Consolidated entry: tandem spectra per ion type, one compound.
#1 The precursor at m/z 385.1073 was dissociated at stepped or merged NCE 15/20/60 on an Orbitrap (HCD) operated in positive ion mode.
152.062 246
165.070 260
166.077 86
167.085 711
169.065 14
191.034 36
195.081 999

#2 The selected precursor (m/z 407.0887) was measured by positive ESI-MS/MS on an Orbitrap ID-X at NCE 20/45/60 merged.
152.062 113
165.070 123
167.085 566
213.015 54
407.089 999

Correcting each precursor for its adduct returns 384.1000 from 385.1073 as [M+H]+, 384.0995 from 407.0887 as [M+Na]+.
1. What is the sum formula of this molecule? C24H16O5
2. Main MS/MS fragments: from the [M+H]+ precursor, 195.081 C14H11O+; 191.034 C10H7O4+; 167.085 C13H11+; 166.077 C13H10+; 165.070 C13H9+
3. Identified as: 2-oxo-1,2-diphenylethyl 2-oxo-2H-chromene-3-carboxylate
4. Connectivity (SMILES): O=C(OC(C(=O)c1ccccc1)c1ccccc1)c1cc2ccccc2oc1=O
